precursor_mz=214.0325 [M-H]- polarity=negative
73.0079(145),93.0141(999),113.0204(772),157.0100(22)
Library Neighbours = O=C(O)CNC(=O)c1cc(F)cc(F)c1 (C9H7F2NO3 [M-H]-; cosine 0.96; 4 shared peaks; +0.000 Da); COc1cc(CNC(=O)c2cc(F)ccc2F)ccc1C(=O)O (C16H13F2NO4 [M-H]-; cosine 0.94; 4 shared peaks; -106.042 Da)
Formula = C9H7F2NO3
Fragments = 113.0204 C6H3F2-; 93.0141 C6H2F-; 73.0079 C6H-
Smiles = O=C(O)CNC(=O)c1ccc(F)c(F)c1
Instrument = Orbitrap ID-X
Collision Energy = 60% (normalized)
